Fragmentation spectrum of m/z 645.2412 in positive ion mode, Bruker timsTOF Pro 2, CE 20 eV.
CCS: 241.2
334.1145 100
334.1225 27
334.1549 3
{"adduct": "[2M+Na]+", "formula": "C15H16F3N3O"}
